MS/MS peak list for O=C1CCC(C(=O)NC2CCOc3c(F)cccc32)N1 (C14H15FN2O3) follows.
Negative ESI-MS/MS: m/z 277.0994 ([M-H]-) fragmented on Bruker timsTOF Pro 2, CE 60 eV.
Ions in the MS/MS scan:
89.0265	184
111.0247	999
136.0205	382
138.0361	164
Collision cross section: 174.2
